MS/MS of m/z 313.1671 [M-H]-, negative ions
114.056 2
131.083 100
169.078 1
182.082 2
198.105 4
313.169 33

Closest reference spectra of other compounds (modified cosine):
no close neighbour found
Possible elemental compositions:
C17H22N4O2 (+0.3 ppm), C17H30OS2 (+1.8 ppm), C16H27ClN2O2 (-5.5 ppm), C12H28FN2O4P (-8.6 ppm), C17H27FO2S (+8.9 ppm); 29 CHNOPSFCl formulas within 10 ppm
Molecular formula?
C17H22N4O2
Deduce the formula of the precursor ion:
C17H21N4O2-
Identity:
3-(4-hydroxybutan-2-yl)-1-({4-[(pyridin-4-yl)amino]phenyl}methyl)urea
Give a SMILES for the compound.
CC(CCO)NC(=O)NCc1ccc(Nc2ccncc2)cc1
Instrument:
Bruker timsTOF Pro 2
Energy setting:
stepped 20/40/60 eV
CCS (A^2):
195.2
